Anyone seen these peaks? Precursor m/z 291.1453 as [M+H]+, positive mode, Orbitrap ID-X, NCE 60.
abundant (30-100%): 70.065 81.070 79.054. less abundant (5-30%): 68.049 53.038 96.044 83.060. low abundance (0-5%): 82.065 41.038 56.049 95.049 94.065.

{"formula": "C14H18N4O3", "smiles": "O=C(O)c1cn(C2CCN(C(=O)C3CC=CCC3)C2)nn1"}
